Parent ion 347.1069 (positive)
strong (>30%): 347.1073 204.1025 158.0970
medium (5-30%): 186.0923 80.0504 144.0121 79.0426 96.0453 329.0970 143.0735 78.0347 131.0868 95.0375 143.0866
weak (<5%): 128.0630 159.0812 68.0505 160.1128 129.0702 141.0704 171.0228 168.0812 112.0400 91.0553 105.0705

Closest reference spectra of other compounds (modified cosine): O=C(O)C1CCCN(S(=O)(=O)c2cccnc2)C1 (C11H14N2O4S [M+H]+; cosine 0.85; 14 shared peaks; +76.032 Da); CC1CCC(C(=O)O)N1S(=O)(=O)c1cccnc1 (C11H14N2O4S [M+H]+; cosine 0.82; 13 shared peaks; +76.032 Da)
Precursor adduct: [M+H]+
Write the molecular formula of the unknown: C17H18N2O4S
What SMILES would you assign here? Cc1cccc(C2CN(S(=O)(=O)c3cccnc3)CC2C(=O)O)c1
Instrument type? Bruker timsTOF Pro 2
Energy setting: stepped 20/40/60 eV
Collision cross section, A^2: 183.2
